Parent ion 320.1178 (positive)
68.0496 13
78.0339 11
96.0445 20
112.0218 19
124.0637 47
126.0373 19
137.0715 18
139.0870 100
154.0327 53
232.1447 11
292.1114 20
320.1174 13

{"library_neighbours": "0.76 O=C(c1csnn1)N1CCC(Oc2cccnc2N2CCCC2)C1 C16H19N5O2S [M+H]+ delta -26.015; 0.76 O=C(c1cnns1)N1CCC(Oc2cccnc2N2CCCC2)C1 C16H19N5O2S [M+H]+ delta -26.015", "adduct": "[M+H]+", "candidate_formulas": "C14H17N5O2S (+0.7 ppm), C9H18ClN9S (+3.4 ppm), C14H14FN5O3 (+7.7 ppm); 52 CHNOPSFCl formulas within 10 ppm", "formula": "C14H17N5O2S", "groups": "amide, pyridine, pyrrolidine", "smiles": "n1ncc(C(=O)N2CCC(Oc3cccnc3N(C)C)C2)s1", "instrument": "Bruker timsTOF Pro 2", "collision_energy": "stepped 20/40/60 eV", "ccs": "168.4"}
